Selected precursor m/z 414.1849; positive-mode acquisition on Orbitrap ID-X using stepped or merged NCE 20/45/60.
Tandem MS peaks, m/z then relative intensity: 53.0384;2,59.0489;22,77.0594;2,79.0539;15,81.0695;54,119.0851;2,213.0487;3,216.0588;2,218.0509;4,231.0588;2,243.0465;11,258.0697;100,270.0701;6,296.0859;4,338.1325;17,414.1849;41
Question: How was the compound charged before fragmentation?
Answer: [M+H]+
Question: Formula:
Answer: C22H27N3O3S
Question: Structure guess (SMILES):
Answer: COCCOC1CCC(Nc2cc(=O)n(C)c3ccc(-c4cncs4)cc23)CC1
Question: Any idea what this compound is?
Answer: CD38 inhibitor 1
